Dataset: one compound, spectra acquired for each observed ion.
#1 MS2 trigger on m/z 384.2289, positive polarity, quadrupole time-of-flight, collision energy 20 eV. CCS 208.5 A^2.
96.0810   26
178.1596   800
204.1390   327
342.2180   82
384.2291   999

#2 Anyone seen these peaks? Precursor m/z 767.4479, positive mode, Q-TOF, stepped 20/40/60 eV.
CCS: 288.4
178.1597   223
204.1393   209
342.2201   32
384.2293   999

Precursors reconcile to 383.2216 from 384.2289 as [M+H]+; 383.2203 from 767.4479 as [2M+H]+.
Question: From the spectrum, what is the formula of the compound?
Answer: C22H29N3O3
Question: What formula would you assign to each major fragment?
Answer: from the [M+H]+ precursor, 342.2180 C20H28N3O2+; 204.1390 C13H18NO+; 178.1596 C12H20N+
Question: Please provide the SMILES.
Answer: COc1cc(NC(=O)c2cc(C)n(C3CCCCC3)c2C)ccc1NC(C)=O
